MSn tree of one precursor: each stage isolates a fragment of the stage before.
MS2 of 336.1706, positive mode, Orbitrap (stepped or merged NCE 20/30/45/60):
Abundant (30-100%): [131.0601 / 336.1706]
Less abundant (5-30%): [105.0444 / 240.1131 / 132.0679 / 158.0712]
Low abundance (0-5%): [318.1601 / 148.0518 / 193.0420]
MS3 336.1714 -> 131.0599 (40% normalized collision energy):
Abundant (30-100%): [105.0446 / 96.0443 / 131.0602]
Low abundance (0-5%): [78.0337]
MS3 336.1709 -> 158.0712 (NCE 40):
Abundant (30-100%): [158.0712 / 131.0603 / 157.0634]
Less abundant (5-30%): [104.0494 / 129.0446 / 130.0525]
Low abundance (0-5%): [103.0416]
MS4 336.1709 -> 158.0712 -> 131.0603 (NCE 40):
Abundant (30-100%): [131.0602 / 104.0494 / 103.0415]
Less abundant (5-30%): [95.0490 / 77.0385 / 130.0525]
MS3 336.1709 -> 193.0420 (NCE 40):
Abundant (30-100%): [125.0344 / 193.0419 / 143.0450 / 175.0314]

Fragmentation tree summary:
C20H22N3O2+ -(C12H15NO2)-> C8H7N2+
ADDUCT	[M+H]+
FORMULA	C20H21N3O2
SMILES	O=C(Nc1cccc(OCc2cn3ccccc3n2)c1)C1CCCC1
